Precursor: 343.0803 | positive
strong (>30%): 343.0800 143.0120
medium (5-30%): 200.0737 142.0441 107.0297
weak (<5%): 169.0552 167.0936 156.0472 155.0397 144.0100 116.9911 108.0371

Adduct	[M+H]+
Neutral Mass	342.0717
Formula	C14H16ClFN4OS
Fragments	108.0371 C7H5F+, 107.0297 C7H4F+
Rdbe	8
Groups	thioether, benzene ring, morpholine, aryl fluoride, aryl chloride
Smiles	Cn1c(SCc2c(F)cccc2Cl)nnc1N1CCOCC1
Instrument	Bruker timsTOF Pro 2
Collision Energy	20/40/60 eV combined
Ccs	172.5
